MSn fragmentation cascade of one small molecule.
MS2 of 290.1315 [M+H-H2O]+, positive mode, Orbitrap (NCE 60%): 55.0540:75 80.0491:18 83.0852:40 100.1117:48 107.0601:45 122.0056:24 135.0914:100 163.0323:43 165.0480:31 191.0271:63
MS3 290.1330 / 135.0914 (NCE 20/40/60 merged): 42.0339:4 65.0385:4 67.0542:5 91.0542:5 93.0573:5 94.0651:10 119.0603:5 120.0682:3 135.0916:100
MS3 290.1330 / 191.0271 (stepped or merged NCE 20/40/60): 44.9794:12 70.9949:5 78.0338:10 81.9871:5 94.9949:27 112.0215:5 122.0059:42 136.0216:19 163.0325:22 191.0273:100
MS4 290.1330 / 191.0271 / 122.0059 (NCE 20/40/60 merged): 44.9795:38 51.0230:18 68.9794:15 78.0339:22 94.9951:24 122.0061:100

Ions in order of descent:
C15H20N3OS+, minus C7H9NOS gives C8H11N2+
C15H20N3OS+, minus C6H13N gives C9H7N2OS+
Formula: C15H21N3O2S
Smiles: Cc1nc(-c2c[nH]c(C(=O)NC(C)(C)C(C)(C)O)c2)cs1
